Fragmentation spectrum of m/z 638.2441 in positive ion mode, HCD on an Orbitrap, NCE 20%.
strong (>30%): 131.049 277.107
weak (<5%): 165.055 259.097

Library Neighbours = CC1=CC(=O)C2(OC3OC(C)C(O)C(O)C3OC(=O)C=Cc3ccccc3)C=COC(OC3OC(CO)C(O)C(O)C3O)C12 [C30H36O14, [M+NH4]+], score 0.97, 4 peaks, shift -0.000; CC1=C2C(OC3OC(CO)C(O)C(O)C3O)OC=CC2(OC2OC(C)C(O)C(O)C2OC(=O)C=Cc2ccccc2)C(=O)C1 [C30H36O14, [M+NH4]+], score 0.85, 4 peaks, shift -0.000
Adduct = [M+NH4]+
Neutral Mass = 620.2105
Formula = C30H36O14
Smiles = CC1=CC(=O)C2(OC3OC(C)C(O)C(OC(=O)C=Cc4ccccc4)C3O)C=COC(OC3OC(CO)C(O)C(O)C3O)C12
